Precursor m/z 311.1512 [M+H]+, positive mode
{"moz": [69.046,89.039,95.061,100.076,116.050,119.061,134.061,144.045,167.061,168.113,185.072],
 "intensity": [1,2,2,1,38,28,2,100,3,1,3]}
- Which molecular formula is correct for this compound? C17H18N4O2
- Major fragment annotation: 185.072 C11H9N2O+, 167.061 C11H7N2+, 144.045 C9H6NO+, 119.061 C7H7N2+, 116.050 C8H6N+
- SMILES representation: n1cc[nH]c1C1CC(OC)CN1C(=O)c1cccc2cc[nH]c12
- Instrument: Bruker timsTOF Pro 2
- CE: 40 eV
- CCS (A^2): 174.2
